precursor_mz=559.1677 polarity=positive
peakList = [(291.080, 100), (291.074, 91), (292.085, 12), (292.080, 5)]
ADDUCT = [2M+Na]+
NEUTRAL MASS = 268.0882
FORMULA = C12H16N2O3S
INSTRUMENT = Bruker timsTOF Pro 2
COLLISION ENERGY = 20 eV
CCS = 225.5
